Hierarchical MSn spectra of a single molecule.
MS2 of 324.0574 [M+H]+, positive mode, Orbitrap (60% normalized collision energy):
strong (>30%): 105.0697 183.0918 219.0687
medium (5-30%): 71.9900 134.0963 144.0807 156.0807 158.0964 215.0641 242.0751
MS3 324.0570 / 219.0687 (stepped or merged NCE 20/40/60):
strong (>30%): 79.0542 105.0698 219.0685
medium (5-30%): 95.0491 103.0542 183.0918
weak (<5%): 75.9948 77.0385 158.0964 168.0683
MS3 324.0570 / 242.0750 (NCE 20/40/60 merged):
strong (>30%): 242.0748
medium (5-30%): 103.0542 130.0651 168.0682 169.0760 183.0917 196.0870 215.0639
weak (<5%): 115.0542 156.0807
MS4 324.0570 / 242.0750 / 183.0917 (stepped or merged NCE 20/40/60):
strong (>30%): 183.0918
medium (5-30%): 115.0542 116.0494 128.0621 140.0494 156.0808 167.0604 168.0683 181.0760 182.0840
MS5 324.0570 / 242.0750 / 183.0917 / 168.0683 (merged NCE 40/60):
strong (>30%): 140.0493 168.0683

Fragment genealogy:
C14H15ClN3O2S+, minus CH3ClO2 gives C13H12N3S+, minus CHNS gives C12H11N2+, minus CH3 gives C11H8N2+
MolecularFormula: C14H14ClN3O2S
Enter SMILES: S(CC(=O)O)c1nc(Cl)cc(Nc2cccc(C)c2C)n1
Known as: Pirinixic acid
